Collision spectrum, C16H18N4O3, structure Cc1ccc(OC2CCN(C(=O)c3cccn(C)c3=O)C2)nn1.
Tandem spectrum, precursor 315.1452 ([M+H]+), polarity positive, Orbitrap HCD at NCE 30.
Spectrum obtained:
Tall, 30-100%: 136.0392 / 154.0497. Medium, 5-30%: 163.0865 / 205.0971. Short, 0-5%: 135.0915 / 315.1450.
